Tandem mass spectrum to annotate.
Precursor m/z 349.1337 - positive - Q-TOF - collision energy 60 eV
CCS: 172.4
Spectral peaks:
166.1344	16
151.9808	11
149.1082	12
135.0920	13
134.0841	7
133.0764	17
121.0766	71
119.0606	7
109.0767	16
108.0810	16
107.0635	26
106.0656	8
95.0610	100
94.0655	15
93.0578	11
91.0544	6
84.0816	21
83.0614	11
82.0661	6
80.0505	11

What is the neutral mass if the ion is [M+H]+? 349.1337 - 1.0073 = 348.1264 Da.
Accurate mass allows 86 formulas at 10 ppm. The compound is C16H20N4O3S (+2.3 ppm, 9 rings plus double bonds).
Product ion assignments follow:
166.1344 C9H16N3+, loss of C7H5NO3S
135.0920 C8H11N2+, loss of C8H10N2O3S
133.0764 C8H9N2+, loss of C8H12N2O3S
121.0766 C7H9N2+, loss of C9H12N2O3S
109.0767 C6H9N2+, loss of C10H12N2O3S
108.0810 C7H10N+, loss of C9H11N3O3S
95.0610 C5H7N2+, loss of C11H14N2O3S
94.0655 C6H8N+, loss of C10H13N3O3S
84.0816 C5H10N+, loss of C11H11N3O3S; tetrahydropyridinium (piperidine type)
Assign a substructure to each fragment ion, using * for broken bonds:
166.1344 *N1CCC(c2ccnn2C)CC1
95.0610 *C(*)c1ccnn1C
84.0816 *C1CCN(*)CC1
Compound: Cn1nccc1C1CCN(C(=O)Nc2cc(C(=O)OC)cs2)CC1; Formula: C16H20N4O3S
